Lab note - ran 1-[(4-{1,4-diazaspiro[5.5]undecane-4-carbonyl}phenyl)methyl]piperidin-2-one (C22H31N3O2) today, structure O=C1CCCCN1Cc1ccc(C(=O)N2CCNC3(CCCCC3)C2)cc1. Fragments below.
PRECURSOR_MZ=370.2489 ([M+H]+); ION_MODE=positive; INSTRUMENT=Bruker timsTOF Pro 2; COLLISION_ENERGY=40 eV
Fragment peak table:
- over 30%: 160.077 [C10H10NO+] 216.103 [C13H14NO2+] 259.145 [C15H19N2O2+]
- 5 to 30%: 188.108 [C12H14NO+] 353.223 [C22H29N2O2+]
CCS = 195.7
